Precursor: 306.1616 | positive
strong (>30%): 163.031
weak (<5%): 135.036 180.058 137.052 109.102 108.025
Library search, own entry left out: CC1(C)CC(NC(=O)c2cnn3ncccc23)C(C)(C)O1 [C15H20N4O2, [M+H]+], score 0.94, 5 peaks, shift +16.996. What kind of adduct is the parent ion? [M+H]+. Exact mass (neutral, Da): 305.1540. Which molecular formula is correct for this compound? C16H20FN3O2. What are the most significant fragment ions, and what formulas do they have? 180.058 C8H7FN3O+; 163.031 C8H4FN2O+; 135.036 C7H4FN2+. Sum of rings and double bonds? 8. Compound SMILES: O=C(NCCC1CCCCC1O)c1ccc2[nH]cnc2c1F. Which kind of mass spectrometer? Bruker timsTOF Pro 2. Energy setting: 40 eV. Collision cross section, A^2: 172.9.
